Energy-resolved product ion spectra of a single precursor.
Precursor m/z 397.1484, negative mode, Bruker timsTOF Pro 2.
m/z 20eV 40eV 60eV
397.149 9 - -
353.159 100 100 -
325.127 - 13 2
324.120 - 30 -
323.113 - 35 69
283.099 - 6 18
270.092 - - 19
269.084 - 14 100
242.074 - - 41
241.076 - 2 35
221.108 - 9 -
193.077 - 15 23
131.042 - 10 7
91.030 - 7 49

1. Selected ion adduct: [M-H]-
2. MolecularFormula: C21H20F2N4O2
3. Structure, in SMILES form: CCN1CC(=Cc2cn(C)nc2C(F)F)c2nc3ccccc3c(C(=O)O)c2C1
